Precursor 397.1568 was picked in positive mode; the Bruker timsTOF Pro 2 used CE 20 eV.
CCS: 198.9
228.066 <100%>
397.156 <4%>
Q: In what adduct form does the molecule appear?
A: [M+H]+
Q: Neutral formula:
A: C22H21FN2O4
Q: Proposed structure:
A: O=C(Nc1cc(C(=O)Nc2ccc(F)cc2OCCC)ccc1C)c1ccco1
